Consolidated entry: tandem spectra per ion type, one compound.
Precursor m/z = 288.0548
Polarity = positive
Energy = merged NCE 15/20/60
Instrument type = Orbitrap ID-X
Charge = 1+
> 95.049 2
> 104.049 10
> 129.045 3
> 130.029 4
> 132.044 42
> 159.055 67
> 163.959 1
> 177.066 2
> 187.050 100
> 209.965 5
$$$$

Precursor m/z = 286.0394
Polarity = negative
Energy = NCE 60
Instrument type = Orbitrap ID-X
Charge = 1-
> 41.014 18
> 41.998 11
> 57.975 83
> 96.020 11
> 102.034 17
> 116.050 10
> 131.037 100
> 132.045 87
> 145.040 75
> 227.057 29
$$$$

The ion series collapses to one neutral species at 287.0475 from 288.0548 as [M+H]+; 287.0467 from 286.0394 as [M-H]-.
Formula	C12H9N5O2S
Fragments	from the [M-H]- precursor, 145.040 C8H5N2O-; 41.998 CNO-
Smiles	O=C(Cn1ncc2ccccc2c1=O)Nc1nncs1
